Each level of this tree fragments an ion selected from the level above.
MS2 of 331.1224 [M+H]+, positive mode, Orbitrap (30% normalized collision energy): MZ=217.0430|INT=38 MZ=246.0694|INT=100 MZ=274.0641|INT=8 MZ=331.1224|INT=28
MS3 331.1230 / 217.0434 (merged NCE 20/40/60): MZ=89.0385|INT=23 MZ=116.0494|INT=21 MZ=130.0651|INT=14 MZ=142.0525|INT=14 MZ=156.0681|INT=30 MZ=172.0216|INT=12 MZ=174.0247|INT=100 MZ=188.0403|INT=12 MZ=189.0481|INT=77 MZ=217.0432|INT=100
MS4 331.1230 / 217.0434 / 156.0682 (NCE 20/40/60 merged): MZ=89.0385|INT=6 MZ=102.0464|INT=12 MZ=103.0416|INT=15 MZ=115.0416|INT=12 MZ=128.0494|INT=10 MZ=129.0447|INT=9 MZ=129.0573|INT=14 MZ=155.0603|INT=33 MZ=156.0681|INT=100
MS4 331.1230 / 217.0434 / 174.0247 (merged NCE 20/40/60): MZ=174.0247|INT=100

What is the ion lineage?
C16H19N4O2S+, minus C5H10N2O gives C11H9N2OS+, minus CHOS gives C10H8N2+
C16H19N4O2S+, minus C5H10N2O gives C11H9N2OS+, minus C2H3O gives C9H6N2S+
{"formula": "C16H18N4O2S", "name": "2-({3-[2-(methylsulfanyl)-1H-imidazol-1-yl]phenyl}formamido)-N-(prop-2-en-1-yl)acetamide", "smiles": "C=CCNC(=O)CNC(=O)c1cccc(-n2ccnc2SC)c1"}
